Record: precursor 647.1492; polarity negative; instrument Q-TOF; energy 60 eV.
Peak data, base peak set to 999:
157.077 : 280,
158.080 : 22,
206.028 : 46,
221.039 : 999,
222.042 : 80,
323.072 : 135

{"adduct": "[2M-H]-", "formula": "C14H16N2O5S", "fragments": "221.039 C10H9N2O2S-; 206.028 C10H8NO2S-", "rdbe": "8", "smiles": "Cc1cnc2c(S(=O)(=O)NCC(C)(O)C(=O)O)cccc2c1"}
